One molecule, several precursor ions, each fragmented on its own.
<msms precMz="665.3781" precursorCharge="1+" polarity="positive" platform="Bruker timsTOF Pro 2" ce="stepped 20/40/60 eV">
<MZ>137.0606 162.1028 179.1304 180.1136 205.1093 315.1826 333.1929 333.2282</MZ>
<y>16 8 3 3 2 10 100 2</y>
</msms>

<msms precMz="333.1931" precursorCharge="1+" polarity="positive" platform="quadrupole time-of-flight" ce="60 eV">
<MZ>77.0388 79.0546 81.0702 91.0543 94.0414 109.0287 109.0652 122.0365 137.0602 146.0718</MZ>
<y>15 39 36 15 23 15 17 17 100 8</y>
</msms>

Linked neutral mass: 332.1854 from 665.3781 as [2M+H]+; 332.1858 from 333.1931 as [M+H]+
{"formula": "C17H24N4O3", "fragments": "from the [2M+H]+ precursor, 333.1929 C17H25N4O3+, 315.1826 C17H23N4O2+, 162.1028 C9H12N3+, 137.0606 C8H9O2+", "smiles": "CC(C)c1occc1C(=O)NCC1CC(c2nncn2C)CC1O"}
